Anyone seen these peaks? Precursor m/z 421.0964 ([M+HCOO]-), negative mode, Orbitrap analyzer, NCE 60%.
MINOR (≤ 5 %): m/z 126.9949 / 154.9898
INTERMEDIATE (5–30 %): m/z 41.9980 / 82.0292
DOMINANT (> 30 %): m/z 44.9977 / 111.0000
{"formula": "C19H18ClFN2O3", "smiles": "c1cc(Cl)cc(C(=O)NCC2CC(=O)N(c3ccc(F)cc3)C2)c1OC"}
